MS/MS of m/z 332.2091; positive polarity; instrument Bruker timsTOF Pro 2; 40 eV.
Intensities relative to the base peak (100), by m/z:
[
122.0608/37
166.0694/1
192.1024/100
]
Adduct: [M+H]+
Formula: C17H25N5O2
Fragments: 192.1024 C11H14NO2+; 122.0608 C7H8NO+
Smiles: CCc1nc(C(C)NC(=O)c2cc(C)n(C3CCOC3)c2C)n[nH]1
